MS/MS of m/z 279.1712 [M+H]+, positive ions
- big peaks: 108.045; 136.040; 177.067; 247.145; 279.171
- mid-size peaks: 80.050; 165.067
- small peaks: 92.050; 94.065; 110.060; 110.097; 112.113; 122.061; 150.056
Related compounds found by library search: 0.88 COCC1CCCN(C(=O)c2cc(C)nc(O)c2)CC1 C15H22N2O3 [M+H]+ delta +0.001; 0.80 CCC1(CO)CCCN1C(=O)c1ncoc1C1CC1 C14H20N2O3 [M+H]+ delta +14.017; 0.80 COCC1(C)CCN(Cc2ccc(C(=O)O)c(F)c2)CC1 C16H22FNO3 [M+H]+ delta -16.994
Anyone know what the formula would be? C15H22N2O3
Identify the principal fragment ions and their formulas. 247.145 C14H19N2O2+; 177.067 C9H9N2O2+; 165.067 C8H9N2O2+; 136.040 C7H6NO2+; 122.061 C7H8NO+; 110.097 C7H12N+; 108.045 C6H6NO+; 80.050 C5H6N+
Tentative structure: COCC1CCCCN(C(=O)c2cc(C)nc(O)c2)C1
Instrument: Bruker timsTOF Pro 2
Which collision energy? 20/40/60 eV combined
Collision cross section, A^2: 166.3
